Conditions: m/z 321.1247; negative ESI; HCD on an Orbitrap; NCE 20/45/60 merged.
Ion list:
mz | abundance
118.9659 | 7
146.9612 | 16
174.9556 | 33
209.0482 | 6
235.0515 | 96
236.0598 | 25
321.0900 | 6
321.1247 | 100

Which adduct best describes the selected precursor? [M-H]-. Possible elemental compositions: C19H18N2O3 (+0.7 ppm), C12H18N8OS (-1.4 ppm), C12H24ClN4O2P (-1.8 ppm), C7H18F4N8S (+2.6 ppm), C18H23ClO3 (-5.0 ppm); 26 CHNOPSFCl formulas within 5 ppm. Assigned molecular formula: C19H18N2O3. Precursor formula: C19H17N2O3-. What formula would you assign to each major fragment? 236.0598 C14H8N2O2-; 235.0515 C14H7N2O2-; 209.0482 C13H7NO2-. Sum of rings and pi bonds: 12. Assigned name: N-(2-cyanophenyl)-4-(tetrahydro-2-furanylmethoxy)benzamide. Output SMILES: N#Cc1ccccc1NC(=O)c1ccc(OCC2CCCO2)cc1.
